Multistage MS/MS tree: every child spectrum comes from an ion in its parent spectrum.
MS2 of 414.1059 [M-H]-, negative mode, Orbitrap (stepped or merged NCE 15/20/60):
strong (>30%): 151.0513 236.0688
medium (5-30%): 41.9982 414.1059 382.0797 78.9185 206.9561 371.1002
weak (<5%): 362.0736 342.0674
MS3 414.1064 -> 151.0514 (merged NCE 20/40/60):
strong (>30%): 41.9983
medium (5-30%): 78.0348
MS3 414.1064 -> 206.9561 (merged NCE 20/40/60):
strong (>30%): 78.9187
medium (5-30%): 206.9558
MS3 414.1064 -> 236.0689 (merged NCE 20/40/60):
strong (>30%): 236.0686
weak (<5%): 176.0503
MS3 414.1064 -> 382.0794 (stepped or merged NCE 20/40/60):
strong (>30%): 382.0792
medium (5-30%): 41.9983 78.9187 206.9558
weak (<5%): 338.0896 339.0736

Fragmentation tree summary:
C21H15F3N3O3- -(C14H8F3NO)-> C7H7N2O2-
C21H15F3N3O3- -(C8H6N2O3)-> C13H9F3N-
C21H15F3N3O3- -(CH4O)-> C20H11F3N3O2-
Formula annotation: C21H16F3N3O3. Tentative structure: COc1ccncc1C(=O)NC(=O)Nc1ccc(-c2ccccc2)c(C(F)(F)F)c1. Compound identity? S1P1 Agonist III.
